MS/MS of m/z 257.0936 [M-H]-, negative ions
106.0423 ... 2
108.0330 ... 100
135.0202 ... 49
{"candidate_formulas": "C14H14N2O3 (+1.7 ppm), C6H19ClN6OS (-8.1 ppm), C14H17ClF2 (+8.5 ppm), C14H14F4 (-8.9 ppm); 25 CHNOPSFCl formulas within 10 ppm", "formula": "C14H14N2O3", "precursor_ion": "C14H13N2O3-", "fragments": "135.0202 C6H3N2O2-; 108.0330 C5H4N2O-", "rdbe": "9", "groups": "amide, methoxy, benzene ring, pyridine", "smiles": "COc1ccc(C(=O)Nc2cnccc2O)c(C)c1", "instrument": "Bruker timsTOF Pro 2", "collision_energy": "40 eV", "ccs": "162.1"}
